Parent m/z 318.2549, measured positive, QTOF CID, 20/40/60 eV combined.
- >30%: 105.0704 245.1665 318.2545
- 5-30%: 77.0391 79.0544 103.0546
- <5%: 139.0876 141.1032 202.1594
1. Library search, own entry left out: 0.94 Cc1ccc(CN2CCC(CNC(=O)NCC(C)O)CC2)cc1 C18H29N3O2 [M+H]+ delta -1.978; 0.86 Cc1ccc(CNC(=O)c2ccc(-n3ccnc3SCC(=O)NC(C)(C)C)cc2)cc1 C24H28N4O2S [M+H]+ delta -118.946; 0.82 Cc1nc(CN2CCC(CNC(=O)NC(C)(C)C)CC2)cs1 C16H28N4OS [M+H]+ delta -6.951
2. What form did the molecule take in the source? [M+H]+
3. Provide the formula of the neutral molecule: C19H31N3O
4. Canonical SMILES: Cc1ccc(CN2CCC(CNC(=O)N(C)C(C)C)CC2)cc1
